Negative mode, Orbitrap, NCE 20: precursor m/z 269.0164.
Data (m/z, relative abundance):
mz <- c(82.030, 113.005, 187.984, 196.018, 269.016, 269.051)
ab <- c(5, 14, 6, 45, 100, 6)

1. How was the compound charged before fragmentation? [M-H]-
2. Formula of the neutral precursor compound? C9H10N4O2S2
3. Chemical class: Benzenesulfonamides
4. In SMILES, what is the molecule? Cc1nnc(NS(=O)(=O)c2ccc(N)cc2)s1
5. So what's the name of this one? sulfamethizole
